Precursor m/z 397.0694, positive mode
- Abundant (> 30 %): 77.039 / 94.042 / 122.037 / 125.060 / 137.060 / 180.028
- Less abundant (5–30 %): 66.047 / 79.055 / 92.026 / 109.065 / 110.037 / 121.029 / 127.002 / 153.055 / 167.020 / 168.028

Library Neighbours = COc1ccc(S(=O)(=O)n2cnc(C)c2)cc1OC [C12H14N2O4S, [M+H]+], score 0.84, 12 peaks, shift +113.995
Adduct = [M+H]+
Neutral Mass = 396.0614
Formula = C17H17FN2O4S2
Precursor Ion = C17H18FN2O4S2+
Rdbe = 10
Smiles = COc1ccc(S(=O)(=O)NCCc2nc3cc(F)ccc3s2)cc1OC
Instrument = Bruker timsTOF Pro 2
Collision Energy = 60 eV
Ccs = 191.3
